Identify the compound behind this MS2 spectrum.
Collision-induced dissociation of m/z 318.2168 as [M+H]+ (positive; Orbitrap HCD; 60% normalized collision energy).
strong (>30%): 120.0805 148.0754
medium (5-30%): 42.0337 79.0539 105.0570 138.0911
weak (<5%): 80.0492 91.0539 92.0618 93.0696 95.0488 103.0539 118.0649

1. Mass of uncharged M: 317.2103
2. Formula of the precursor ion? C18H28N3O2+
3. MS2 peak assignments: 148.0754 C9H10NO+, 138.0911 C8H12NO+, 120.0805 C8H10N+, 105.0570 C7H7N+, 93.0696 C7H9+, 91.0539 C7H7+, 79.0539 C6H7+, 42.0337 C2H4N+
4. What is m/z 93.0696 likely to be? C7H9+
5. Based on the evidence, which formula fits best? C18H27N3O2
6. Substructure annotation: amide; tertiary amine; aniline nitrogen; benzene ring
7. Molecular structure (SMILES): C1(N2CCCN(C(=O)c3cccc(N(C)C)c3)CC2)CCOC1
